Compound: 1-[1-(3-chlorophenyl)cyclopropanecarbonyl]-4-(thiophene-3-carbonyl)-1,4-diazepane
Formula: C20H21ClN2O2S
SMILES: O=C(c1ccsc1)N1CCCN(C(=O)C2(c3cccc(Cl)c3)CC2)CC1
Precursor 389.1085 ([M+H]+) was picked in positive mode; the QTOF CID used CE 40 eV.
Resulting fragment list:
**tall (>30%)** 115.055 [C9H7+]; 116.062 [C9H8+]; 151.031 [C9H8Cl+]
**medium (5-30%)** 110.990 [C5H3OS+]
**short (<5%)** 179.026 [C10H8ClO+]
